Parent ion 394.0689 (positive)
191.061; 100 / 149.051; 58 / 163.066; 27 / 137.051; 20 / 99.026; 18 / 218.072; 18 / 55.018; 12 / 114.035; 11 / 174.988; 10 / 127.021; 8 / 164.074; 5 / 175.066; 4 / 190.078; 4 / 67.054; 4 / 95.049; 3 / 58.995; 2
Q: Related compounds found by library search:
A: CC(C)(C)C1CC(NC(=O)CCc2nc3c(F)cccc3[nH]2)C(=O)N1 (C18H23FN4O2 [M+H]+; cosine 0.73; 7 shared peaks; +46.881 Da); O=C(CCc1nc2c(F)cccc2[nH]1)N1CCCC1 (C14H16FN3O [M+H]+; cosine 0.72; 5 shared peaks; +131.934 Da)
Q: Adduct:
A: [M+H]+
Q: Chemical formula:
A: C17H16FN3O3S2
Q: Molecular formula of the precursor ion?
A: C17H17FN3O3S2+
Q: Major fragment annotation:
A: 218.072 C11H9FN3O+, 191.061 C10H8FN2O+, 175.066 C10H8FN2+, 174.988 C6H7O2S2+, 163.066 C9H8FN2+, 149.051 C8H6FN2+, 137.051 C7H6FN2+, 99.026 C5H7S+
Q: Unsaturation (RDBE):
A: 11
Q: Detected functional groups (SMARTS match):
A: sulfonamide; pyridine; thiophene; pyrimidine; aryl fluoride
Q: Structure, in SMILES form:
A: CCc1ccc(S(=O)(=O)N2CCc3nc4ccc(F)cn4c(=O)c3C2)s1
Q: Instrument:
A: Orbitrap ID-X
Q: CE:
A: NCE 60%
